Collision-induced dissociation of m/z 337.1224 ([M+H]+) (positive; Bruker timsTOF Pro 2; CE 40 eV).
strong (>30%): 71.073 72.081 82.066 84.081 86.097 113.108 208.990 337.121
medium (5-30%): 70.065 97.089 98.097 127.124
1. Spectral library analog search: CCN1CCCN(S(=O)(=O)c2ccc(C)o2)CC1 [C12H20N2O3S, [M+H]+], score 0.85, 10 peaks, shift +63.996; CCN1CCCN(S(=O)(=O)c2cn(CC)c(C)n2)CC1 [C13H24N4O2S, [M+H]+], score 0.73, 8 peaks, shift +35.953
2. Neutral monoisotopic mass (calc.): 336.1144
3. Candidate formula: C16H20N2O4S
4. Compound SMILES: CCN1CCCN(S(=O)(=O)c2ccc3oc(=O)ccc3c2)CC1
